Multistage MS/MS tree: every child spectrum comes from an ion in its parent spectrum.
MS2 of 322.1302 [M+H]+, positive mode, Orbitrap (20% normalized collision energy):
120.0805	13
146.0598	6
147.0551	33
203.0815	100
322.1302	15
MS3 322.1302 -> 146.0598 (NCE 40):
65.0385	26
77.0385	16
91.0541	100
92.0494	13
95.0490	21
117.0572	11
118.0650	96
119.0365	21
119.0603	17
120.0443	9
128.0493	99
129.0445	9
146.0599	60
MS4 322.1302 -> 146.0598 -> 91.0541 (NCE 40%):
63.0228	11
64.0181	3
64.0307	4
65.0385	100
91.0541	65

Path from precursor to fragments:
C17H16N5O2+ -(C8H8N4O)-> C9H8NO+ -(C2HNO)-> C7H7+
Formula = C17H15N5O2
Smiles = c1ccccc1-n1nnn(CC(=O)N2CCc3ccccc32)c1=O
